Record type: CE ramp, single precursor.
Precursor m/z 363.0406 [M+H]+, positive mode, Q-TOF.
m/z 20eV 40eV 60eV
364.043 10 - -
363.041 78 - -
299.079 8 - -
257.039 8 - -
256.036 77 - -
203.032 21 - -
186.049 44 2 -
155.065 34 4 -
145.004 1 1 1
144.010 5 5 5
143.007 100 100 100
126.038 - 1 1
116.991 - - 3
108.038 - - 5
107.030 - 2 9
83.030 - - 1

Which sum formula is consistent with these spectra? C14H16ClFN2O2S2. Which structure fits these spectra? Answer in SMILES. Cc1cnc(CCN(C)S(=O)(=O)Cc2cc(Cl)ccc2F)s1.
